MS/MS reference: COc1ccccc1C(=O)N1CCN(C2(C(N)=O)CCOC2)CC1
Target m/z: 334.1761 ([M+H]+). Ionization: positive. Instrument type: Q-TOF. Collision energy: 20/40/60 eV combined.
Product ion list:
M/Z,RelativeIntensity (%),annotation
77.0396,10,C6H5+
92.0265,5,
135.0450,100,C8H7O2+
289.1550,15,C16H21N2O3+
334.1765,24,C17H24N3O4+
CCS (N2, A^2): 177.9
